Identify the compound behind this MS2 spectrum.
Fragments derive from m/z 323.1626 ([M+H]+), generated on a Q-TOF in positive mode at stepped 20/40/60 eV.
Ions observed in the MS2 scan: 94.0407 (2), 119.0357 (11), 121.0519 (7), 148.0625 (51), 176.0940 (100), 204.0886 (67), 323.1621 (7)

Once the [M+H]+ adduct is accounted for, M = 323.1626 - 1.0073 = 322.1553 Da.
Elemental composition C17H18N6O (+3.5 ppm, RDBE 12), picked from 37 formulas within 10 ppm.
MS2 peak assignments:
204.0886 C9H10N5O+, loss of C8H9N
176.0940 C8H10N5+, loss of C9H9NO
148.0625 C6H6N5+, loss of C11H13NO
121.0519 C5H5N4+, loss of C12H14N2O
119.0357 C5H3N4+, loss of C12H16N2O
Conclusion: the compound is CCn1cnc2c(NCC(=O)N3CCc4ccccc43)ncnc21, formula C17H18N6O.
